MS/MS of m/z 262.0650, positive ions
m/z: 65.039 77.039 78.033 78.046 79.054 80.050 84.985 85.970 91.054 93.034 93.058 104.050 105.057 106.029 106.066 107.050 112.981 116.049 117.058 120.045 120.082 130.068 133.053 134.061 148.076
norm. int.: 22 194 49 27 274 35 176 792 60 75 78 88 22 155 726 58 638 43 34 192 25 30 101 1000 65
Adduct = [M+H]+
Candidate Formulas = C12H11N3O2S (+2.0 ppm), C10H13FNO4P (+4.2 ppm), C17H8FNO (-4.9 ppm); 32 CHNOPSFCl formulas within 10 ppm
Formula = C12H11N3O2S
Fragments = 134.061 C8H8NO+, 112.981 C3HN2OS+, 106.066 C7H8N+, 79.054 C6H7+, 77.039 C6H5+
Smiles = CC1COc2ccccc2N1C(=O)c1cnsn1
Instrument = Bruker timsTOF Pro 2
Collision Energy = 60 eV
Ccs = 151.6
